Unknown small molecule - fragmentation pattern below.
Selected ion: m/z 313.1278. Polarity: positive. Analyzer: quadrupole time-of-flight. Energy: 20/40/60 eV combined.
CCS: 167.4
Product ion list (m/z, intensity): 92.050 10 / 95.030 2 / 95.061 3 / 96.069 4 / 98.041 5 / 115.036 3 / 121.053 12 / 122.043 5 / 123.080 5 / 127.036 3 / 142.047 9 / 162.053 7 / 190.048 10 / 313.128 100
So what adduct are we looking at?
[M+H]+
Enter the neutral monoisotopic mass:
312.1198
Precursor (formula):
C14H16F3N4O+
Interpreted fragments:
190.048 C8H7F3NO+, 162.053 C7H7F3N+, 142.047 C7H6F2N+, 96.069 C5H8N2+, 92.050 C6H6N+
Identify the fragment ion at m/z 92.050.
C6H6N+
The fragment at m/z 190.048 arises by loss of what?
C6H9N3
Based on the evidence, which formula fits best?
C14H15F3N4O
In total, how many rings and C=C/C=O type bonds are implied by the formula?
8
Does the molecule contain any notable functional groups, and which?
aniline nitrogen, pyridine, pyrimidine, trifluoromethyl
Output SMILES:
Cc1cc(C)nc(NCc2ccnc(OCC(F)(F)F)c2)n1
